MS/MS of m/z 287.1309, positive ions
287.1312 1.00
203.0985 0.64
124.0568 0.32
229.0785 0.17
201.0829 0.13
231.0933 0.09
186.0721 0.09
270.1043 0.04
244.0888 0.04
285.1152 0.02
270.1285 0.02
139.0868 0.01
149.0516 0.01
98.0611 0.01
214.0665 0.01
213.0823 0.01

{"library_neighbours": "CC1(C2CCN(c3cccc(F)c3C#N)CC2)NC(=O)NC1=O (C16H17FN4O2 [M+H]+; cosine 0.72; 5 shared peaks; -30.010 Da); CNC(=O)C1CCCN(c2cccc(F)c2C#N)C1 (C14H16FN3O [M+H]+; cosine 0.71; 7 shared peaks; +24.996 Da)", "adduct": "[M+H]+", "candidate_formulas": "C7H17ClF2N8 (+1.2 ppm), C15H15FN4O (+2.2 ppm), C16H24Cl2 (-6.6 ppm); 32 CHNOPSFCl formulas within 10 ppm", "formula": "C15H15FN4O", "fragments": "231.0933 C13H12FN2O+; 229.0785 C13H10FN2O+; 203.0985 C12H12FN2+; 201.0829 C12H10FN2+; 124.0568 C7H7FN+", "smiles": "Cc1noc(C2CCN(c3cccc(F)c3C#N)CC2)n1", "instrument": "Bruker timsTOF Pro 2", "collision_energy": "20 eV", "ccs": "160.3"}
